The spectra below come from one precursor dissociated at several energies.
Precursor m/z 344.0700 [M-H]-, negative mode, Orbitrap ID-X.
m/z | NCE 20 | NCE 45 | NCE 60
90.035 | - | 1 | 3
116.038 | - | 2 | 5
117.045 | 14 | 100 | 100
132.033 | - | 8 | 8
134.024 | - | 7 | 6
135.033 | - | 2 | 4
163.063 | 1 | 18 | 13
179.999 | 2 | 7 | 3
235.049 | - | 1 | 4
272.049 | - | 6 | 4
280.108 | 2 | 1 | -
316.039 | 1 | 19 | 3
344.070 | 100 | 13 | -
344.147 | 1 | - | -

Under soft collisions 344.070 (C16H14N3O4S-) leads; under hard collisions 117.045 (C7H5N2-) leads.
1. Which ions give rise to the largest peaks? 316.039 C14H10N3O4S-; 163.063 C9H9NO2-; 117.045 C7H5N2-
2. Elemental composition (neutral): C16H15N3O4S
3. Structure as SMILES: CCOC(=O)c1ccc(NS(=O)(=O)c2c[nH]c3ncccc23)cc1
